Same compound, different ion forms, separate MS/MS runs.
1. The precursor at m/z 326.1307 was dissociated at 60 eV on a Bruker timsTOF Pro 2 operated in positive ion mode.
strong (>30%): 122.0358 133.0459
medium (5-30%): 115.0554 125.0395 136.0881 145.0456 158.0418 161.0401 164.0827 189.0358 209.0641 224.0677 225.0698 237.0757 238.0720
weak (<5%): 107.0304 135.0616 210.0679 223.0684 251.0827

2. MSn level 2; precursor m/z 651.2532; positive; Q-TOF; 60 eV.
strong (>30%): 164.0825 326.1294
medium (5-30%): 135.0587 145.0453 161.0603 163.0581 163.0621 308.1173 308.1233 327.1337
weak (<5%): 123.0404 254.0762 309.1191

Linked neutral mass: 325.1234 from 326.1307 as [M+H]+; 325.1230 from 651.2532 as [2M+H]+
{"formula": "C18H16FN3O2", "fragments": "from the [2M+H]+ precursor, 326.1294 C18H17FN3O2+, 145.0453 C10H6F+, 135.0587 C9H8F+", "smiles": "O=C(Nc1cc2n(n1)CCCC2)c1occc1-c1ccc(F)cc1"}
